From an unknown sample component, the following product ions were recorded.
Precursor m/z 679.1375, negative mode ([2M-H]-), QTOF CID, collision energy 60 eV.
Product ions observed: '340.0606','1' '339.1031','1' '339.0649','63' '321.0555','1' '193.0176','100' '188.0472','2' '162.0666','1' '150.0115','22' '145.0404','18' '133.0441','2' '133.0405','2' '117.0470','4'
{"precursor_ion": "C34H25Cl2N8O4-", "fragments": "193.0176 C9H6ClN2O-; 150.0115 C8H5ClN-; 145.0404 C8H5N2O-", "formula": "C17H13ClN4O2", "rdbe": "13", "smiles": "O=C(NCc1ccc2[nH]c(=O)[nH]c2c1)c1cc2ccc(Cl)cc2[nH]1"}
